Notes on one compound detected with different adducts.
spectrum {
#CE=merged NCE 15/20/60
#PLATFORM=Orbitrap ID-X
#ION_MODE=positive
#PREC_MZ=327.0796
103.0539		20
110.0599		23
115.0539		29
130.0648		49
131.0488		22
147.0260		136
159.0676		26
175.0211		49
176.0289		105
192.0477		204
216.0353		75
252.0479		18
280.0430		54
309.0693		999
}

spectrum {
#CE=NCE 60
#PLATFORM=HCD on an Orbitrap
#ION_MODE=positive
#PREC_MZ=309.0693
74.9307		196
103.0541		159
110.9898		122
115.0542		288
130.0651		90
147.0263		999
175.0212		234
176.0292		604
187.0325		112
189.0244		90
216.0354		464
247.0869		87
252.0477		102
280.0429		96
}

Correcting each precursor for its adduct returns 326.0723 from 327.0796 as [M+H]+; 326.0726 from 309.0693 as [M+H-H2O]+.
Neutral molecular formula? C17H14N2O3S. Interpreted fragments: from the [M+H]+ precursor, 309.0693 C17H13N2O2S+, 192.0477 C10H10NOS+, 176.0289 C10H8OS+, 175.0211 C10H7OS+, 147.0260 C9H7S+. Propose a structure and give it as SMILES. c1ccc(-c2ccc(C(O)CNc3nc4ccccc4o3)s2)o1.
